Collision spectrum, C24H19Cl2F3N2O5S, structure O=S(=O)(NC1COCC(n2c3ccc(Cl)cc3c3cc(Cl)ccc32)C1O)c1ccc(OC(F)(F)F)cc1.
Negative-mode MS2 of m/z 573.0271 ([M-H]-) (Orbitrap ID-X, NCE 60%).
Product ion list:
- >30%: 233.9875	84.9902	224.9831
- 5-30%: 239.9941
- <5%: 198.0106	177.0165	275.9982	248.0028
